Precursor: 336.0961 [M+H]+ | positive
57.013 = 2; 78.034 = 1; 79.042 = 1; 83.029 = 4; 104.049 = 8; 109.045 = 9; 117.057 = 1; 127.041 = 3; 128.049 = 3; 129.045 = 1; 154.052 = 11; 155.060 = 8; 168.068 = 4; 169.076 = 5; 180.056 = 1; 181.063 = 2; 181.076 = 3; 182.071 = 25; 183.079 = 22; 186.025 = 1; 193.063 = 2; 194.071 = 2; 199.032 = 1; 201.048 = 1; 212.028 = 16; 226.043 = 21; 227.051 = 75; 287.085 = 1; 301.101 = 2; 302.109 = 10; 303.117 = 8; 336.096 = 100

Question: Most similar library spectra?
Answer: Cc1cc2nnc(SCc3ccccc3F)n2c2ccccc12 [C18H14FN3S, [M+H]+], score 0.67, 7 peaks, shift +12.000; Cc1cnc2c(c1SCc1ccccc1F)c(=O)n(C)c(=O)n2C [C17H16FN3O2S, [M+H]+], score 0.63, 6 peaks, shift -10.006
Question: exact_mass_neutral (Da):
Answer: 335.0892
Question: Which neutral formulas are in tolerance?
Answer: C11H15F6N3S (-0.8 ppm), C19H14FN3S (-1.3 ppm), C7H14F4N7O2P (+1.6 ppm), C12H14N7O3P (-2.2 ppm), C13H16ClF6N (+3.8 ppm); 44 CHNOPSFCl formulas within 5 ppm
Question: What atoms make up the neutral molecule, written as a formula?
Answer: C19H14FN3S
Question: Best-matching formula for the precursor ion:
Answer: C19H15FN3S+
Question: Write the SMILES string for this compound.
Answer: Cc1cc(-c2cccnc2)c(C#N)c(SCc2cccc(F)c2)n1
Question: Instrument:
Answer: Orbitrap ID-X, MSn scans merged into one pseudo-MS2
Question: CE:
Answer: stepped or merged NCE 20/40/45/60
